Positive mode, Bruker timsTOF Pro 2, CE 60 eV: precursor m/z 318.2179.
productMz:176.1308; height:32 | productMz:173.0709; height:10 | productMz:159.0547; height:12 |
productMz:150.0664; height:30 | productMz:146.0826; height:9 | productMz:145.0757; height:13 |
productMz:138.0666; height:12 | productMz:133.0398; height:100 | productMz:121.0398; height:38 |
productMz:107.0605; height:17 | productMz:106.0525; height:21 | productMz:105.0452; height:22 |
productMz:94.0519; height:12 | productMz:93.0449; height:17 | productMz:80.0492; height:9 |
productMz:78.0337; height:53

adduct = [M+H]+
candidate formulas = C18H27N3O2 (+0.9 ppm), C8H25F2N9O2 (+2.2 ppm), C16H32NO3P (-4.3 ppm), C13H27F4N3O (+5.0 ppm), C11H24FN9O (+5.8 ppm); 12 CHNOPSFCl formulas within 10 ppm
formula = C18H27N3O2
fragments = 176.1308 C11H16N2+, 150.0664 C7H8N3O+, 133.0398 C7H5N2O+, 121.0398 C6H5N2O+, 78.0337 C5H4N+
name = 2-(3-methylpiperidin-1-yl)-N-[(oxan-4-yl)methyl]pyridine-4-carboxamide
smiles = CC1CCCN(c2cc(C(=O)NCC3CCOCC3)ccn2)C1
